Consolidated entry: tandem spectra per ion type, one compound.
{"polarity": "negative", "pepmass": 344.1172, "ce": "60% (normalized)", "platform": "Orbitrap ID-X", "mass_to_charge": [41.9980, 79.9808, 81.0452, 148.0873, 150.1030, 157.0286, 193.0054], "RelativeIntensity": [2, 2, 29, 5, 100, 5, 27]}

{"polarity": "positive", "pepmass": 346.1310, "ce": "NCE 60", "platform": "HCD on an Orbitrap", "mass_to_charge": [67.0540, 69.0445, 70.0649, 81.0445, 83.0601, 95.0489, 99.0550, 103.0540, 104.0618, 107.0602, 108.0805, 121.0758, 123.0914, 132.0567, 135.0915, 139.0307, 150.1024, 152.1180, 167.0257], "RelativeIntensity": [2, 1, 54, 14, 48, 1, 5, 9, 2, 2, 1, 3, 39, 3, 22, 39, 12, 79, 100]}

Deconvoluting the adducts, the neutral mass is 345.1245 from 344.1172 as [M-H]-, 345.1237 from 346.1310 as [M+H]+.
Formula	C18H20ClN3O2
Fragments	from the [M+H]+ precursor, 167.0257 C9H8ClO+, 152.1180 C8H14N3+, 123.0914 C7H11N2+, 83.0601 C4H7N2+, 70.0649 C4H8N+
Smiles	O=C(Cc1cc(Cl)cc2c1OCC2)N1CCCC(c2ccn[nH]2)C1
